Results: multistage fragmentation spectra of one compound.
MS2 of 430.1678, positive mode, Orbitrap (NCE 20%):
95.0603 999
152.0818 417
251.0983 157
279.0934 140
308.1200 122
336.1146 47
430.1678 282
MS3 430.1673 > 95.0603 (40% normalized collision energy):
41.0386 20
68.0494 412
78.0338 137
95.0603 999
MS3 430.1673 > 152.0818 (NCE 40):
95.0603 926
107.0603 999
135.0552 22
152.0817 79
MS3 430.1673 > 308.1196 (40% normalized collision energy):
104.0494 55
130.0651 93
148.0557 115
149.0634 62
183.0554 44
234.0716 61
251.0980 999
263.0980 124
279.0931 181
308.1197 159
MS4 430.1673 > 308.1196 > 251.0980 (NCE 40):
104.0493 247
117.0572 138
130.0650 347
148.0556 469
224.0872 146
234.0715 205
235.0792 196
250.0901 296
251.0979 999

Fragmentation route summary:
C24H21FN5O2+ -(C19H14FN3O2)-> C5H7N2+
C24H21FN5O2+ -(C17H11FN2O)-> C7H10N3O+
C24H21FN5O2+ -(C6H6N2O)-> C18H15FN3O+ -(C2H3NO)-> C16H12FN2+
{"adduct": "[M+H]+", "formula": "C24H20FN5O2", "smiles": "Fc1ccc(-c2nn(-c3ccccc3)cc2CC(=O)NCC(=O)Nc2cccnc2)cc1"}
